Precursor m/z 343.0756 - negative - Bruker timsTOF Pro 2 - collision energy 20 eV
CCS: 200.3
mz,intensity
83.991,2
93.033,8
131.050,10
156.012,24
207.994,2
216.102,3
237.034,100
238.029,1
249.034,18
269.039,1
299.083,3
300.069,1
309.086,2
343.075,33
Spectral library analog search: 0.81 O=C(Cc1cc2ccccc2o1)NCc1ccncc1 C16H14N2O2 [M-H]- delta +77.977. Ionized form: [M-H]-. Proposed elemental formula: C17H16N2O4S. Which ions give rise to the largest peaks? 299.083 C16H15N2O2S-; 249.034 C11H9N2O3S-; 237.034 C10H9N2O3S-; 156.012 C6H6NO2S-; 131.050 C9H7O-; 93.033 C6H5O-. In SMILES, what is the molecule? CCOC(=O)c1csc(CNC(=O)C2=Cc3ccccc3OC2)n1.
